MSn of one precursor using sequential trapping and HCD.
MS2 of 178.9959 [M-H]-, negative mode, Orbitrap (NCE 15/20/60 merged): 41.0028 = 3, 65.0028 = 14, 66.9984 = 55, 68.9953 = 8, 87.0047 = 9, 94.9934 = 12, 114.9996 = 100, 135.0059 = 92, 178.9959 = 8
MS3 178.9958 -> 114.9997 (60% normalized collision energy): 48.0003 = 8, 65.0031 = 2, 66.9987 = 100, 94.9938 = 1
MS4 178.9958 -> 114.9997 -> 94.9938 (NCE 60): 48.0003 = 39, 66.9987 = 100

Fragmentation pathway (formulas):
C6H2F3O3- -(CHFO2)-> C5HF2O- -(FH)-> C5FO-
What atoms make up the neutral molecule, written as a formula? C6H3F3O3. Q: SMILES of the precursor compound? O=C(O)c1ccc(C(F)(F)F)o1.
